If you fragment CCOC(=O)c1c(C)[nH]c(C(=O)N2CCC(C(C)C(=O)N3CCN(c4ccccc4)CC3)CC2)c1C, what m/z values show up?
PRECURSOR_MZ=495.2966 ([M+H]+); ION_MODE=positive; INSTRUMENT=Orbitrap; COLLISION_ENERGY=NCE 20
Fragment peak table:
m=302.2227 i=100 [C18H28N3O+]; m=140.1064 i=10 [C8H14NO+]; m=328.2019 i=8 [C19H26N3O2+]; m=163.1226 i=6 [C10H15N2+]; m=495.2964 i=4 [C28H39N4O4+]
